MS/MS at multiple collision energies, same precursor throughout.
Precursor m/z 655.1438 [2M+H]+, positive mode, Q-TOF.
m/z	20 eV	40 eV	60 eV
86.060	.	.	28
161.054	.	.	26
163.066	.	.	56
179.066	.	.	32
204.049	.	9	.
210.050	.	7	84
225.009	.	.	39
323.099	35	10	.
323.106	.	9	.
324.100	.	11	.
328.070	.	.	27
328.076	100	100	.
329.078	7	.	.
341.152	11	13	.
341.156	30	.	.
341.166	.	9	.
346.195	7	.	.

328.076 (C13H15FN3O4S+) rules the low-energy spectrum, and 210.050 (C9H9FN3S+) rules the high-energy one.
- What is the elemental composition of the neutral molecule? C13H14FN3O4S
- Structure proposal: c1c(S(=O)(=O)N2CC(O)C(O)C2)cnn1-c1ccccc1F
